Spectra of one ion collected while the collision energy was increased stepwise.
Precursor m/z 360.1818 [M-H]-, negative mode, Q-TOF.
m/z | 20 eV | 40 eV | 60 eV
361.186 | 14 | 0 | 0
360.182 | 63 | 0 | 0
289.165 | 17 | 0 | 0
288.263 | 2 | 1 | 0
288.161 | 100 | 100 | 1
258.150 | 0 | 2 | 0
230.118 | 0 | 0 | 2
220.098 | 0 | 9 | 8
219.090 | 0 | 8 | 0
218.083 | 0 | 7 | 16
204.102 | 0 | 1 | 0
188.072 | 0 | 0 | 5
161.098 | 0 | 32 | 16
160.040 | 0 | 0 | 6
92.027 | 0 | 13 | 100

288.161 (C17H22NO3-) is most intense at low collision energy but is overtaken by 92.027 (C6H4O-) at high collision energy.
FRAGMENTS	288.161 C17H22NO3-; 218.083 C12H12NO3-; 161.098 C11H13O-; 92.027 C6H4O-
FORMULA	C20H27NO5
SMILES	O=C(O)CCN(C(=O)c1cccc(OC2CCCC2)c1)C1CCOCC1
